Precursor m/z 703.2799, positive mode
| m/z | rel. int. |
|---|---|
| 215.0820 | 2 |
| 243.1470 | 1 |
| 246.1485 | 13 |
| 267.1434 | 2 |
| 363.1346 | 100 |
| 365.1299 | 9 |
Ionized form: [2M+Na]+. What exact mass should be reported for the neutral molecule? 340.1457. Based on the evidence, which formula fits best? C16H24N2O4S. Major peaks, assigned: 363.1346 C16H24N2NaO4S+; 246.1485 C15H20NO2+. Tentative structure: COc1ccccc1CC(=O)N1CCCCC1CNS(C)(=O)=O. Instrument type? Bruker timsTOF Pro 2. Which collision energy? 60 eV. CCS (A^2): 239.5.
